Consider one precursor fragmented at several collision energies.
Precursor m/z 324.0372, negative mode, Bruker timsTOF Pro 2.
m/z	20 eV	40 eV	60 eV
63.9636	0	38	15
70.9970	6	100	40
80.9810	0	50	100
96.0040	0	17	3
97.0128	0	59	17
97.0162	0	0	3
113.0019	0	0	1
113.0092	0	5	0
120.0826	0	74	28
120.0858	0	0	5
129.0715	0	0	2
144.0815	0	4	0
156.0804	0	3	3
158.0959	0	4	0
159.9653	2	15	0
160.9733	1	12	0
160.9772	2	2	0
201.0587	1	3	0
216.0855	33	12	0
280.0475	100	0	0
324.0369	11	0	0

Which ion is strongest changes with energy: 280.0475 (C13H14NO2S2-) at the low end, 80.9810 (C4HS-) at the high end.
Q: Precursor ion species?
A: [M-H]-
Q: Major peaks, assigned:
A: 280.0475 C13H14NO2S2-; 160.9733 C5H5O2S2-; 159.9653 C5H4O2S2-; 120.0826 C8H10N-; 97.0128 C5H5S-; 96.0040 C5H4S-; 80.9810 C4HS-; 63.9636 O2S-
Q: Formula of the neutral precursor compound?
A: C14H15NO4S2
Q: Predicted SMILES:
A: Cc1ccc(NS(=O)(=O)c2cc(C)c(C(=O)O)s2)c(C)c1
